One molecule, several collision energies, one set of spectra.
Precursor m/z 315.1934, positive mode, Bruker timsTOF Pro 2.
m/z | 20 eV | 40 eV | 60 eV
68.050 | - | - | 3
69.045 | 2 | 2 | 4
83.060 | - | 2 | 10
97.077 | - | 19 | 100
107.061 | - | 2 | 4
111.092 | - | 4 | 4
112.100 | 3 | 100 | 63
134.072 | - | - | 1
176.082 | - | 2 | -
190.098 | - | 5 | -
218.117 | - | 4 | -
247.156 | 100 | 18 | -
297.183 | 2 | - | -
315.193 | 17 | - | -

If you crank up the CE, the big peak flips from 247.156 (C13H19N4O+) to 97.077 (C5H9N2+).
Q: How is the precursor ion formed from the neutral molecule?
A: [M+H]+
Q: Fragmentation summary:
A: 247.156 C13H19N4O+; 112.100 C6H12N2+; 97.077 C5H9N2+; 83.060 C4H7N2+
Q: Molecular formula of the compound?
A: C16H22N6O
Q: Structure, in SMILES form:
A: CCN1CCN(C(=O)c2cc(C)nc(C)n2)CC1c1ncc[nH]1
